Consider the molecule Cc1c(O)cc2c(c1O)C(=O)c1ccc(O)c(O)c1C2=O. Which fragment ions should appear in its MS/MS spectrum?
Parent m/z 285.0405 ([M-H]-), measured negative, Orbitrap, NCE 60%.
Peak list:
data = [(257.0448, 999), (241.0499, 455), (242.0214, 387), (213.0549, 381), (185.0600, 289), (285.0399, 203), (229.0498, 187), (198.0315, 173)]
